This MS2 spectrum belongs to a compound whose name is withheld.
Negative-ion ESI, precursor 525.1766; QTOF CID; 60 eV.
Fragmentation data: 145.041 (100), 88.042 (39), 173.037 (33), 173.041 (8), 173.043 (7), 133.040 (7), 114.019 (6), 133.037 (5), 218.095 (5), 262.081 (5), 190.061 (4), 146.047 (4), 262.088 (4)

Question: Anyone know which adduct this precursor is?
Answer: [2M-H]-
Question: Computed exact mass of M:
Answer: 263.0906
Question: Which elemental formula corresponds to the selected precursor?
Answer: C24H25N6O8-
Question: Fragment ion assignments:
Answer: 173.037 C9H5N2O2-, 145.041 C8H5N2O-, 88.042 C3H6NO2-
Question: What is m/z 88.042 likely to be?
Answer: C3H6NO2-
Question: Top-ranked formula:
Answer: C12H13N3O4
Question: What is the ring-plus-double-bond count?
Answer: 8
Question: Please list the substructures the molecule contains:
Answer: carboxylic acid; amide; benzene ring; imidazole
Question: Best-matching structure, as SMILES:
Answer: CC(NC(=O)Cn1c(=O)[nH]c2ccccc21)C(=O)O
